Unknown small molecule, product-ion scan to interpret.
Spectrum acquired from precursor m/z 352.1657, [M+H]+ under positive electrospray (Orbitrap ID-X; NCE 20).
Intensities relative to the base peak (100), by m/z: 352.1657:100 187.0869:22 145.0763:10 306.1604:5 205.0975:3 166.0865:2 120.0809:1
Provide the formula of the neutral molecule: C20H21N3O3. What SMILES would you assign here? Cn1cnc2cc(CCC(=O)NC(Cc3ccccc3)C(=O)O)ccc21.
